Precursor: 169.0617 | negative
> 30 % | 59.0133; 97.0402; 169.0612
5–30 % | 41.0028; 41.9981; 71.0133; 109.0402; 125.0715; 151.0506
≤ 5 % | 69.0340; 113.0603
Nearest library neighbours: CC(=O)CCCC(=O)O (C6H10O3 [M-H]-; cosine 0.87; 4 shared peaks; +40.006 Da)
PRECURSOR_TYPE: [M-H]-
Formula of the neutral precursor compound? C7H10N2O3
Write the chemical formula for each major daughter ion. 125.0715 C6H9N2O-; 97.0402 C4H5N2O-; 59.0133 C2H3O2-
Key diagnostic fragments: 59.0133 = acetate or sugar cross-ring ion; 41.9981 = cyanate
Structural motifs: carboxylic acid; lactam
Structure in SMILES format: CC1=NNC(=O)C1CCC(=O)O
Instrument: Orbitrap ID-X
CE: merged NCE 20/30/60
